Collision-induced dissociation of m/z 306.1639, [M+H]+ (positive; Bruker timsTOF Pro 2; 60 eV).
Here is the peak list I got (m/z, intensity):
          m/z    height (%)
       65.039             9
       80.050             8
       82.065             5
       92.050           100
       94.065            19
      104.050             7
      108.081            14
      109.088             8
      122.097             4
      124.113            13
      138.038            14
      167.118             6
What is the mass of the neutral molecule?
305.1562
Formula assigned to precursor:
C16H24N3OS+
Assign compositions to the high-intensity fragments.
108.081 C7H10N+; 94.065 C6H8N+; 92.050 C6H6N+
What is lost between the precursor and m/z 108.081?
C9H14N2OS
Elemental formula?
C16H23N3OS
IHD?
7
Propose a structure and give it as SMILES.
CSCc1cccnc1C(=O)NC1CN(C2CC2)CC1C
Which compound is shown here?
N-(1-cyclopropyl-4-methylpyrrolidin-3-yl)-3-[(methylsulfanyl)methyl]pyridine-2-carboxamide
